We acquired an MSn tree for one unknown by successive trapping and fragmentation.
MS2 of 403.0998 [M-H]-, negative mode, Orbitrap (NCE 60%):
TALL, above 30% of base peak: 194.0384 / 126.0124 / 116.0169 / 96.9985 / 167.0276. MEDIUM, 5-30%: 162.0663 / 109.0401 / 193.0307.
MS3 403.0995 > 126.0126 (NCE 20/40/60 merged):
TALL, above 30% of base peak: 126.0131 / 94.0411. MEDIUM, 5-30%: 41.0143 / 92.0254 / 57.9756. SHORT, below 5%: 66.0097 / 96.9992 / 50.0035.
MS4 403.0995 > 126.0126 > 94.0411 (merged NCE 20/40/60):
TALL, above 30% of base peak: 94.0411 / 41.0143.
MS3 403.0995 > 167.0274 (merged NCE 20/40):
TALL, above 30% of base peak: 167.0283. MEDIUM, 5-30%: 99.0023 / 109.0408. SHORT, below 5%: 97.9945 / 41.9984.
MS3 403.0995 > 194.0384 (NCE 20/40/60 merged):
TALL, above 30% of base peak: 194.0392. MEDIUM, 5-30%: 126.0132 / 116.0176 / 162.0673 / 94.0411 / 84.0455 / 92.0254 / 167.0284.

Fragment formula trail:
C19H20ClN4O2S- -(C15H16ClNO2)-> C4H4N3S- -(S)-> C4H4N3-
C19H20ClN4O2S- -(C10H12N4OS)-> C9H8ClO-
C19H20ClN4O2S- -(C9H11N3OS)-> C10H9ClNO-
{"formula": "C19H21ClN4O2S", "smiles": "O=C(CCCSc1ccc(NC(=O)C2CC2)nn1)NCc1ccccc1Cl"}
